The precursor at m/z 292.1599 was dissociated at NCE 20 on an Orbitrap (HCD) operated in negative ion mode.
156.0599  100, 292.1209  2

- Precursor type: [M-H]-
- Write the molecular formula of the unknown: C14H23N5S
- Formula, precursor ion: C14H22N5S-
- Annotated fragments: 156.0599 C6H10N3S-
- What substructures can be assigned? pyrazole
- SMILES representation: CCCc1nsc(N(C)Cc2cc(C(C)(C)C)n[nH]2)n1
